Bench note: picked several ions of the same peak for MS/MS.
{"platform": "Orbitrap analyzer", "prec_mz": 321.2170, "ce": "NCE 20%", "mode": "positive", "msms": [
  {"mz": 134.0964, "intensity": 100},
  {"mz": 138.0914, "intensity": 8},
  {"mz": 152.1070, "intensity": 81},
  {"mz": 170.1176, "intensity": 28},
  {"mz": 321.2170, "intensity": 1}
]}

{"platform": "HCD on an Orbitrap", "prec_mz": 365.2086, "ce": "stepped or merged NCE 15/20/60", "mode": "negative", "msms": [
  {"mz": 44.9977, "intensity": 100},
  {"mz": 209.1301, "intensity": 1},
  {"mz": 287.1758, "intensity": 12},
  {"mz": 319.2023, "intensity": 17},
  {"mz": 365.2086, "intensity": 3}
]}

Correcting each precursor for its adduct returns 320.2097 from 321.2170 as [M+H]+; 320.2104 from 365.2086 as [M+HCOO]-.
FORMULA: C18H28N2O3
FRAGMENTS: from the [M+H]+ precursor, 170.1176 C9H16NO2+, 152.1070 C9H14NO+, 138.0914 C8H12NO+, 134.0964 C9H12N+
SMILES: COC(C1CCCN1)C(C)C(=O)NC(C)C(O)c1ccccc1
NAME: Dap-NE
